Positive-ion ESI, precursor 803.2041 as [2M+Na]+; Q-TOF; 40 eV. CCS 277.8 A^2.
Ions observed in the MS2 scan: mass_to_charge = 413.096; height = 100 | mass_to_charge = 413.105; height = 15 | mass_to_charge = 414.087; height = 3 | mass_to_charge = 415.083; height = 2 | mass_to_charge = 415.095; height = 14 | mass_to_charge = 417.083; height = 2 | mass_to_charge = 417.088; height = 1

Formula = C19H22N2O3S2
Rdbe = 10
